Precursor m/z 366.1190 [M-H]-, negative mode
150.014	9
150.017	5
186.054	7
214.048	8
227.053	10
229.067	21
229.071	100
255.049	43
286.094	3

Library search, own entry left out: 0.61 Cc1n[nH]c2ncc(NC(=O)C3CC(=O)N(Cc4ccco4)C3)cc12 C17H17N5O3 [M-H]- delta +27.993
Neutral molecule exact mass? 367.1256
Formula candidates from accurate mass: C16H16F3N5O2 (+1.8 ppm), C18H22FNO4S (+2.5 ppm), C15H21ClF3N3O2 (-3.2 ppm), C8H24Cl2FN9S (+7.2 ppm); 90 CHNOPSFCl formulas within 10 ppm
Identify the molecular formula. C16H16F3N5O2
Which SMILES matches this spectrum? n12nc(C(F)(F)F)nc1nc(C)c(CC(=O)N(C)Cc1ccco1)c2C
Instrument: Bruker timsTOF Pro 2
Energy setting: 40 eV
Collision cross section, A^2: 176.7
